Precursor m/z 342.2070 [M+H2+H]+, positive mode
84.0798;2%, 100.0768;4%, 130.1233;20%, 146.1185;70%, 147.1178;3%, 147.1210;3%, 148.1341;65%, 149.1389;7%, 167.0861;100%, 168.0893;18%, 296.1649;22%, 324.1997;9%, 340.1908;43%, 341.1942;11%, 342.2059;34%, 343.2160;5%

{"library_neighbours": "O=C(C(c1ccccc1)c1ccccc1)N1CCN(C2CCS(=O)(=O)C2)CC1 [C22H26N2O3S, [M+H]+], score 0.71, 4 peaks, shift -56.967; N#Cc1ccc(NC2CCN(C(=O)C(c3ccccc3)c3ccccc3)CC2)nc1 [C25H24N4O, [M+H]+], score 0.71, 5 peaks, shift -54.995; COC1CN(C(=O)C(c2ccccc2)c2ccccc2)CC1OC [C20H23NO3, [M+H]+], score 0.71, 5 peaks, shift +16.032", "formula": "C21H25NO3", "precursor_ion": "C21H28NO3+", "diagnostic_ions": "100.0768 = methylene-morpholinium", "smiles": "CCOCC1CN(C(=O)C(c2ccccc2)c2ccccc2)CCO1", "instrument": "Bruker timsTOF Pro 2", "collision_energy": "20 eV", "ccs": "182.3"}
